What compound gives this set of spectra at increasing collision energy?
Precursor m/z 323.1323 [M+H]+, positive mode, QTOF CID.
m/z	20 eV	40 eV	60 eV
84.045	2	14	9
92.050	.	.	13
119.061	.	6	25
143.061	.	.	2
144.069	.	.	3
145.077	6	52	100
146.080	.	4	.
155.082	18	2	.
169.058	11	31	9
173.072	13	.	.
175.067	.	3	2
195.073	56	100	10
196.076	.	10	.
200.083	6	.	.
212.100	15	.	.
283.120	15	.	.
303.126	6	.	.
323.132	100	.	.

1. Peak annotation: 283.120 C15H15N4O2+; 212.100 C10H12F2N3+; 195.073 C10H9F2N2+; 169.058 C8H7F2N2+; 155.082 C7H11N2O2+; 84.045 C4H6NO+
2. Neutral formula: C15H16F2N4O2
3. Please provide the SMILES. CC(NC(=O)C1CCC(=O)N1)c1nc2ccccc2n1C(F)F
